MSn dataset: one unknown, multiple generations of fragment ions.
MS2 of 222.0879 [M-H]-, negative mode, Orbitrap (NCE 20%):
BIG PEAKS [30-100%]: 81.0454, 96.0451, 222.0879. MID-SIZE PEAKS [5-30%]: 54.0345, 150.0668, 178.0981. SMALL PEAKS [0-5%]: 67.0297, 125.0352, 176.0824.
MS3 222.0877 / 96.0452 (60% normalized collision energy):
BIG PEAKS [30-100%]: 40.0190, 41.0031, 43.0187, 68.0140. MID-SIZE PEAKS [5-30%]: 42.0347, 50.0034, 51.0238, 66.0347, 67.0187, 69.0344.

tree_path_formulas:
C10H12N3O3-, minus C5H6N2O2 gives C5H6NO-
{"formula": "C10H13N3O3", "smiles": "Cn1nccc1C(=O)N1CCCC1C(=O)O"}
